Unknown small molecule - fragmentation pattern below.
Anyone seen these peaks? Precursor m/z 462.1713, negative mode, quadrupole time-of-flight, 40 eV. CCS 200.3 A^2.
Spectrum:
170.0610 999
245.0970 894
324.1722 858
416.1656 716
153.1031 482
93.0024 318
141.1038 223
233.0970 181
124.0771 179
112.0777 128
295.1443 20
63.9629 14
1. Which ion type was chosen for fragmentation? [M+HCOO]-
2. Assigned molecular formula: C21H27N3O4S
3. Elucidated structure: CCS(=O)(=O)N1CCC(NC(=O)CCNC(=O)c2ccc3ccccc3c2)CC1
